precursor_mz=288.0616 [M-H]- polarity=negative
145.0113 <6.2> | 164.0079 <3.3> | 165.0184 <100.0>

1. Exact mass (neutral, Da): 289.0685
2. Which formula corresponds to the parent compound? C14H12FN3OS
3. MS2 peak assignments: 165.0184 C9H6FS-, 145.0113 C9H5S-
4. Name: 4-fluoro-N-[(1H-imidazol-2-yl)methyl]-3-methyl-1-benzothiophene-2-carboxamide
5. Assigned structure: s1c(C(=O)NCc2ncc[nH]2)c(C)c2c(F)cccc12
6. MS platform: Bruker timsTOF Pro 2
7. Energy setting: 40 eV
8. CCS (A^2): 164.0
